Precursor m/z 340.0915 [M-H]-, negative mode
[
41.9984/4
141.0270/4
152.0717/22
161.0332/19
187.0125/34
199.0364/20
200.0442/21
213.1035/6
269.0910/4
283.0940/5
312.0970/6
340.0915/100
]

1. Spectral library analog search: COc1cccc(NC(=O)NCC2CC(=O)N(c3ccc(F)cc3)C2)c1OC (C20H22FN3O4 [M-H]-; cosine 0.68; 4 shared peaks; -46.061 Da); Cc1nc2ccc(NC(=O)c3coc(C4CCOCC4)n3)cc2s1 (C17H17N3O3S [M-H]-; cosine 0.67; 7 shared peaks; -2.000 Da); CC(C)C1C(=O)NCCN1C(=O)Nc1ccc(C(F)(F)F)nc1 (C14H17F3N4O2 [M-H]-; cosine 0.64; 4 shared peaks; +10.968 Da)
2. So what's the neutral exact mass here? 341.0987
3. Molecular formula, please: C15H14F3N3O3
4. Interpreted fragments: 187.0125 C7H2F3N2O-, 161.0332 C6H4F3N2-, 152.0717 C8H10NO2-
5. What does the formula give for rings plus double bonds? 9
6. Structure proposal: C(F)(F)(F)c1ccc(NC(=O)c2coc(C3CCOCC3)n2)cn1
7. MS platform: Orbitrap ID-X, MSn scans merged into one pseudo-MS2
8. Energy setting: stepped or merged NCE 20/40/45/60
